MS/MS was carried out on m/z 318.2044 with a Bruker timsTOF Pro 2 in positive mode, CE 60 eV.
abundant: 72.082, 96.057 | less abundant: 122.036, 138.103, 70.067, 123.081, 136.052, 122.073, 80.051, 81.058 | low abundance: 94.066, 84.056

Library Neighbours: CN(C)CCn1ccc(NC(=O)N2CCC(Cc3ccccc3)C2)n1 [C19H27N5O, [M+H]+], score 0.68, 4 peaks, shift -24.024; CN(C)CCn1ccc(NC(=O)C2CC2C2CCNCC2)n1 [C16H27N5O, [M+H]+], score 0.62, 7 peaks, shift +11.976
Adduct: [M+H]+
Formula: C15H23N7O
Fragments: 122.036 C5H4N3O+; 96.057 C4H6N3+; 72.082 C4H10N+
Groups: tertiary amine, urea, pyrazole
Smiles: [nH]1nc(C2CC2C)cc1NC(=O)Nc1ccn(CCN(C)C)n1
Name: 1-{1-[2-(dimethylamino)ethyl]-1H-pyrazol-3-yl}-3-[3-(2-methylcyclopropyl)-1H-pyrazol-5-yl]urea
